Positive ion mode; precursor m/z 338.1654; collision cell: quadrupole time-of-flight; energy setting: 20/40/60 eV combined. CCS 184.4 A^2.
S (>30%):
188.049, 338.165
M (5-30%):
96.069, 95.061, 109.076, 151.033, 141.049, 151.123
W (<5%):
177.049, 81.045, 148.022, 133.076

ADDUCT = [M+H]+
FORMULA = C15H23N5O2S
SMILES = Cn1cnc(CCNS(=O)(=O)c2cn(C)nc2C2CCCC2)c1
NAME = 3-cyclopentyl-1-methyl-N-[2-(1-methyl-1H-imidazol-4-yl)ethyl]-1H-pyrazole-4-sulfonamide
